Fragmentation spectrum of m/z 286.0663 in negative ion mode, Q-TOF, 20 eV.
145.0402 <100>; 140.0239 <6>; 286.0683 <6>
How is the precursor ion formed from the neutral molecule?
[M-H]-
Formulas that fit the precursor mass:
C14H13N3O2S (+2.5 ppm), C6H18ClN7S2 (-6.2 ppm), C11H11F2N3O4 (+6.3 ppm); 38 CHNOPSFCl formulas within 10 ppm
What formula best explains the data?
C14H13N3O2S
Which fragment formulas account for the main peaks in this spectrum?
145.0402 C8H5N2O-
Which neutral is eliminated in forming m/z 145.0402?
C6H7NOS
Any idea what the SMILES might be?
Cc1ccc(C(=O)NCc2ccc3[nH]c(=O)[nH]c3c2)s1
